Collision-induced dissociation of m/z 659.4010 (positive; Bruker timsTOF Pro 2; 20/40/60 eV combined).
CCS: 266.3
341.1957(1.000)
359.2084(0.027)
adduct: [2M+Na]+
formula: C17H26N4O2
